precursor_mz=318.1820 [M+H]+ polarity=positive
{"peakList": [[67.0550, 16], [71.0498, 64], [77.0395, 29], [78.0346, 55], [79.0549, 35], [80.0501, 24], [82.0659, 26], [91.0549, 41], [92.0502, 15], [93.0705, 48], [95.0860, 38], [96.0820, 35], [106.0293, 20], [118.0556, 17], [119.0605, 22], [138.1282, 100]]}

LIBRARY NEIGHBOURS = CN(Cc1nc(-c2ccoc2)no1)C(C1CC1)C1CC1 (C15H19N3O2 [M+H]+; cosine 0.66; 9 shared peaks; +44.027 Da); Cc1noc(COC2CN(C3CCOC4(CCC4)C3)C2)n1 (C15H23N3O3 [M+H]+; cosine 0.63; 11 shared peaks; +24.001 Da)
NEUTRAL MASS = 317.1739
FORMULA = C17H23N3O3
FRAGMENTS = 138.1282 C9H16N+; 78.0346 C5H4N+; 71.0498 C4H7O+
SMILES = CNC(=O)c1ccc(C(=O)N2CCC(C3CCCO3)CC2)cn1
NAME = N-methyl-5-[4-(oxolan-2-yl)piperidine-1-carbonyl]pyridine-2-carboxamide
INSTRUMENT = Bruker timsTOF Pro 2
COLLISION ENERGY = 60 eV
CCS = 185.4
